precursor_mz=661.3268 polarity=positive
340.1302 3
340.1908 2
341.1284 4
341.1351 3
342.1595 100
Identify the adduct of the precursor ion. [2M+Na]+
Give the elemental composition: C17H22FN3O2
rdbe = 8
MS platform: Bruker timsTOF Pro 2
Energy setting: 40 eV
CCS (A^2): 250.5
